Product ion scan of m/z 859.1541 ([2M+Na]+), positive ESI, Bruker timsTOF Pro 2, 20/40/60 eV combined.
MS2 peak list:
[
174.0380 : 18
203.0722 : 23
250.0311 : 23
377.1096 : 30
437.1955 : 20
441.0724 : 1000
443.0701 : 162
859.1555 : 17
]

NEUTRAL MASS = 418.0821
FORMULA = C20H19FN2O3S2
SMILES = CN(Cc1ccccc1F)C(=O)CS(=O)(=O)Cc1csc(-c2ccccc2)n1
NAME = N-[(2-fluorophenyl)methyl]-N-methyl-2-[(2-phenyl-1,3-thiazol-4-yl)methanesulfonyl]acetamide
